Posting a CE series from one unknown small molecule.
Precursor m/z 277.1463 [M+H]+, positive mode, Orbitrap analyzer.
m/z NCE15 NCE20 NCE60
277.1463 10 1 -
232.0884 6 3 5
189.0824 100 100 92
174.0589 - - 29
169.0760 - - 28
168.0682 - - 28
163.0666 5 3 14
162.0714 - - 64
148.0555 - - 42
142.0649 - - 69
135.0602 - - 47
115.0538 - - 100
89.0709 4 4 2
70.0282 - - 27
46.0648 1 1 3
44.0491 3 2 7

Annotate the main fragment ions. 189.0824 C11H10FN2+; 174.0589 C10H7FN2+; 169.0760 C11H9N2+; 168.0682 C11H8N2+; 163.0666 C9H8FN2+; 148.0555 C9H7FN+; 70.0282 C3H4NO+
Molecular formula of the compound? C14H17FN4O
Give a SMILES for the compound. CCNC(=O)NC(C)c1ccc(-n2cccn2)c(F)c1
